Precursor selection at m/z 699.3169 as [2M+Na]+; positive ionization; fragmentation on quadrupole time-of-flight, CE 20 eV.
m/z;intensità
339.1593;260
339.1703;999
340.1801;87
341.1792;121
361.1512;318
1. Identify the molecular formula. C20H22N2O3
